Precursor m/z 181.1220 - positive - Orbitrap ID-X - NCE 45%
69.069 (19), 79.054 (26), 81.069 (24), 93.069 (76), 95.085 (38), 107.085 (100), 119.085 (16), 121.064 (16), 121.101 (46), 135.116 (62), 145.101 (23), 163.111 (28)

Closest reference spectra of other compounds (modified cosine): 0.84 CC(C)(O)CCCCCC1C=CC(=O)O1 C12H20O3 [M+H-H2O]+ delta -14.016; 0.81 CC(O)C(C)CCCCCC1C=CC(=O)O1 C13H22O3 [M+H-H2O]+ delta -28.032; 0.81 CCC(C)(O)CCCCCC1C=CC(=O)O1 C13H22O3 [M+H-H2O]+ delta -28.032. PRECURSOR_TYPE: [M+H]+. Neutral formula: C11H16O2. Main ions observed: 135.116 C10H15+, 121.101 C9H13+, 107.085 C8H11+, 95.085 C7H11+, 93.069 C7H9+. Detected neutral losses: CH2O2 (formic acid (or H2O + CO)) to 135.116. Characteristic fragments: 69.069 = prenyl cation. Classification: Benzofurans. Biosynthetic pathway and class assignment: Terpenoids > Apocarotenoids. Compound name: Dihydroactinidiolide. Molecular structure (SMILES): CC1(C)CCCC2(C)OC(=O)C=C12. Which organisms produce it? Nicotiana tabacum, Vitis vinifera, Centipeda minima, Actinidia polygama and others.
